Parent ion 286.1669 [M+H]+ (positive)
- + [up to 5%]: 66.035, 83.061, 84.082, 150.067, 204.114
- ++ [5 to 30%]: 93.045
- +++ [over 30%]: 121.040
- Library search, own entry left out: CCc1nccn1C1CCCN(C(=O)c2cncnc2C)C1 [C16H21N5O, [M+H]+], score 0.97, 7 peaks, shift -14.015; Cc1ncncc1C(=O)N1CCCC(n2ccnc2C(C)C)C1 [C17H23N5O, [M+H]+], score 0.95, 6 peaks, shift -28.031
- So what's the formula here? C15H19N5O
- Major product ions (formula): 204.114 C11H14N3O+, 121.040 C6H5N2O+, 93.045 C5H5N2+, 66.035 C4H4N+
- Diagnostic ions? 84.082 = tetrahydropyridinium (piperidine type)
- Compound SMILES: Cc1ncncc1C(=O)N1CCCC(n2ccnc2C)C1
- Instrument: Bruker timsTOF Pro 2
- Collision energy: 40 eV
- Collision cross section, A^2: 170.3
